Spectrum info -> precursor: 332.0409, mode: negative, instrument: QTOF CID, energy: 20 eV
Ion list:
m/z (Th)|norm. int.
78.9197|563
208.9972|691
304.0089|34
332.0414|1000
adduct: [M-H]-
neutral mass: 333.0477
formula: C15H16BrN3O
fragments: 304.0089 C13H11BrN3O-, 208.9972 C10H10Br-, 78.9197 Br-
neutral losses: C2H4 (ethylene) to 304.0089
groups: amide; benzene ring; pyrazole; aryl bromide
smiles: Cn1cc(NC(=O)C2(c3ccc(Br)cc3)CCC2)cn1
